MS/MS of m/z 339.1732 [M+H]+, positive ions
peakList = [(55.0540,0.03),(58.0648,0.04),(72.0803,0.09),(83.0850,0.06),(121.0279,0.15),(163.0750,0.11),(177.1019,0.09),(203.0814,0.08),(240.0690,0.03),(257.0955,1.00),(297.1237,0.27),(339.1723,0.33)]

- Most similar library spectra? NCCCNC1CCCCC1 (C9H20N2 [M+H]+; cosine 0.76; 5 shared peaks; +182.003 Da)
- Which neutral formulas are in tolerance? C20H22F4 (+0.5 ppm), C17H26N2O3S (-1.4 ppm), C14H27FN2O4S (-4.8 ppm); 21 CHNOPSFCl formulas within 5 ppm
- From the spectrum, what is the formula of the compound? C17H26N2O3S
- Top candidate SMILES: CCN(CC)S(=O)(=O)c1ccc(C(=O)NC2CCCCC2)cc1
- Instrument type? Orbitrap ID-X
- CE: NCE 30
